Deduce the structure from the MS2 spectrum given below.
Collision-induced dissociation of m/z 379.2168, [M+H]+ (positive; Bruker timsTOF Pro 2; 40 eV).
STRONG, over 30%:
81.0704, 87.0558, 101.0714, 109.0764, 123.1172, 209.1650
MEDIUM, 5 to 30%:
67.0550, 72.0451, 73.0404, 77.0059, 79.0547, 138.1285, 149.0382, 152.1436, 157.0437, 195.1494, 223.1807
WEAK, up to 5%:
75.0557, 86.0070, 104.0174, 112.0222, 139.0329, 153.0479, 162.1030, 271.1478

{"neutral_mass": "378.2089", "precursor_ion": "C19H31N4O2S+", "fragments": "223.1807 C13H23N2O+; 209.1650 C12H21N2O+; 123.1172 C9H15+; 109.0764 C6H9N2+; 101.0714 C4H9N2O+; 87.0558 C3H7N2O+; 81.0704 C6H9+; 67.0550 C5H7+", "formula": "C19H30N4O2S", "rdbe": "7", "groups": "amide; tertiary amine; pyrazole", "smiles": "CC(NC(=O)CN1CCS(=O)CC1c1cnn(C)c1)C1CC2CCC1C2"}
